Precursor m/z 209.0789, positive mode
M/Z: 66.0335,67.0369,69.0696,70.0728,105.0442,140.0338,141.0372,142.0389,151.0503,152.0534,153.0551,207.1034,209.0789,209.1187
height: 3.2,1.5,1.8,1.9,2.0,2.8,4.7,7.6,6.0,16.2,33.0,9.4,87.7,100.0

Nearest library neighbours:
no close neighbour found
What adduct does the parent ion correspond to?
[M+Na]+
Candidate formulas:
C9H14O4 (+2.5 ppm), C10H10N4 (-4.7 ppm)
Formula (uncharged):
C9H14O4
Annotate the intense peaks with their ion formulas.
153.0551 C8H9O3+; 142.0389 C8H7NaO+
Structure, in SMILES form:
O=C(O)C1CCC(C2CCCO2)O1
Which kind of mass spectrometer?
Orbitrap ID-X
Energy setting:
NCE 20/45/60 merged
